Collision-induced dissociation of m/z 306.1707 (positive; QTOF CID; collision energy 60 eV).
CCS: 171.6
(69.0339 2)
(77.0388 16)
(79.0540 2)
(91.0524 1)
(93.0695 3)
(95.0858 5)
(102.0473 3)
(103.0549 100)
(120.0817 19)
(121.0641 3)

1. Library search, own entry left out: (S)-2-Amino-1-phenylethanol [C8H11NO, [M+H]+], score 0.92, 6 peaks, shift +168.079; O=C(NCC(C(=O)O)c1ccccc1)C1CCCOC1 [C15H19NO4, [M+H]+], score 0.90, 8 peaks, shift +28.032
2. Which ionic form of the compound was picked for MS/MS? [M+H]+
3. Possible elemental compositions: C18H19N5 (-2.0 ppm), C17H23NO4 (+2.3 ppm), C10H20FN7O3 (+7.4 ppm); 18 CHNOPSFCl formulas within 10 ppm
4. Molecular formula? C17H23NO4
5. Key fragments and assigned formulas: 120.0817 C8H10N+, 103.0549 C8H7+, 77.0388 C6H5+
6. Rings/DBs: 7
7. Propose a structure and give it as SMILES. CC(C)C1OCCC1C(=O)NC(C)(C(=O)O)c1ccccc1
